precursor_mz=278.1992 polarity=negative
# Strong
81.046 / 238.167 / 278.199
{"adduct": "[M-H]-", "formula": "C14H25N5O", "fragments": "238.167 C11H20N5O-", "name": "N-[1-(1-cyclopropyl-1H-1,2,3,4-tetrazol-5-yl)ethyl]-2-propylpentanamide", "smiles": "CCCC(CCC)C(=O)NC(C)c1nnnn1C1CC1", "instrument": "Bruker timsTOF Pro 2", "collision_energy": "20/40/60 eV combined", "ccs": "168.3"}
